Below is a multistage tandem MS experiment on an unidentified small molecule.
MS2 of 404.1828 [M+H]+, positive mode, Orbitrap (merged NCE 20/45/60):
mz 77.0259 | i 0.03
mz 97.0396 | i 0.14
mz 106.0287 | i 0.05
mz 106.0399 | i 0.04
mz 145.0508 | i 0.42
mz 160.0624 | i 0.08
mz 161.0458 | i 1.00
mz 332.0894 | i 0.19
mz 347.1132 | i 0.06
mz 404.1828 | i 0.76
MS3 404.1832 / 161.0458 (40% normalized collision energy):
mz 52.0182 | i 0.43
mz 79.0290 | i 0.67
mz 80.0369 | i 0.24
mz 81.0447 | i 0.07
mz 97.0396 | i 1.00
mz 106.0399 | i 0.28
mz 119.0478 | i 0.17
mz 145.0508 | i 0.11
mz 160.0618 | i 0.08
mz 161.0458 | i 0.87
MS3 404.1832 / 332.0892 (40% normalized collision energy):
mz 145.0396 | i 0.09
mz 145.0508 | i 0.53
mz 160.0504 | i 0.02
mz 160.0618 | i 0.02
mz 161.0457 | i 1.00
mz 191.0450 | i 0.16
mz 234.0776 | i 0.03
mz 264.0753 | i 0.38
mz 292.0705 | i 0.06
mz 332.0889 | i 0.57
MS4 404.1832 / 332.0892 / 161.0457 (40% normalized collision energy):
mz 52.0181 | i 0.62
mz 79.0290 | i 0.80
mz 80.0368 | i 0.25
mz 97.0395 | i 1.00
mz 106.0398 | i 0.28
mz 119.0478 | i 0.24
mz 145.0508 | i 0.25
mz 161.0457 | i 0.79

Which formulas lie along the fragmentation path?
C21H22N7O2+, minus C5H12 gives C16H10N7O2+
MolecularFormula: C21H21N7O2. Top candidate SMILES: CCc1cc(-c2nc(-c3cnc4cnccn34)no2)c2c(CC(C)(C)C)noc2n1.
